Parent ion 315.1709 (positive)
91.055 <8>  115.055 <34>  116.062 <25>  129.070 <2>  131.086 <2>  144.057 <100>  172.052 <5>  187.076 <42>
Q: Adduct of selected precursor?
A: [M+H]+
Q: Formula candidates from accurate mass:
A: C18H22N2O3 (+1.8 ppm), C15H29ClF2S (-3.3 ppm), C15H26ClF3O (+3.8 ppm); 36 CHNOPSFCl formulas within 10 ppm
Q: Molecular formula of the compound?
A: C18H22N2O3
Q: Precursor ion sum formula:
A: C18H23N2O3+
Q: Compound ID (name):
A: N-(1-methyl-6-oxopiperidin-3-yl)-5-(propan-2-yl)-1-benzofuran-3-carboxamide
Q: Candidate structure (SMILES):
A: CC(C)c1ccc2occ(C(=O)NC3CCC(=O)N(C)C3)c2c1
Q: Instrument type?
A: Bruker timsTOF Pro 2
Q: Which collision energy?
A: 60 eV
Q: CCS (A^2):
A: 182.8
